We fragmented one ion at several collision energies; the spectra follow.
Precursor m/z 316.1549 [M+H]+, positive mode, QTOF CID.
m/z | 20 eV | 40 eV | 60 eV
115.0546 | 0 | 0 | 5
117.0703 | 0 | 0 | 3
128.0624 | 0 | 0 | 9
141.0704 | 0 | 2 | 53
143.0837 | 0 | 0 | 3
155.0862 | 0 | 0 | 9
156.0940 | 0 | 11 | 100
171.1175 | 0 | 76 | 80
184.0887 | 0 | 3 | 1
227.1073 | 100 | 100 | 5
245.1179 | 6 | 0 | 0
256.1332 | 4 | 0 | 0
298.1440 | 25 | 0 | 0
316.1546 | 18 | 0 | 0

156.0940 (C12H12+) becomes the base peak at high energy, while 227.1073 (C15H15O2+) holds that role at low energy.
FRAGMENTS	298.1440 C18H20NO3+, 227.1073 C15H15O2+, 171.1175 C13H15+, 156.0940 C12H12+
FORMULA	C18H21NO4
SMILES	CC(C)(C)c1ccc(-c2ccc(C(=O)NCCC(=O)O)o2)cc1
